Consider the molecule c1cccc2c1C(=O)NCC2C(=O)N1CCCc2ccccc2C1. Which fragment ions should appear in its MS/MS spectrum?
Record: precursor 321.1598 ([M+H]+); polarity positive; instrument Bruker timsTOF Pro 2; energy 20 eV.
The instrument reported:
131.086 16%; 162.056 6%; 292.134 100%; 321.160 5%
